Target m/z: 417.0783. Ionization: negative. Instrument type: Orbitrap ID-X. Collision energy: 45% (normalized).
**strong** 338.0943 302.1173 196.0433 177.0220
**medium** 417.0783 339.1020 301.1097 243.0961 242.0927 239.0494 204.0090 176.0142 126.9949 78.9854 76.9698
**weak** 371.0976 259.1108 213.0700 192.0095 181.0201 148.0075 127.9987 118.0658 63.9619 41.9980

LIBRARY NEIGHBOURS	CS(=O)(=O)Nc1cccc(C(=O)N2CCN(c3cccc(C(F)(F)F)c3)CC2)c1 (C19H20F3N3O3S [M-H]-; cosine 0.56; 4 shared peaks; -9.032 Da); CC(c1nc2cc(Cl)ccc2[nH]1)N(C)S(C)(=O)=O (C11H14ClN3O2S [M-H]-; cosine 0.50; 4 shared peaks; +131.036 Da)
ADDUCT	[M-H]-
FORMULA	C19H19ClN4O3S
FRAGMENTS	338.0943 C18H15ClN4O-, 302.1173 C18H14N4O-, 196.0433 C9H10NO2S-
SMILES	CC(NC(=O)c1cn[nH]c1-c1ccc(Cl)cc1)c1cccc(NS(C)(=O)=O)c1
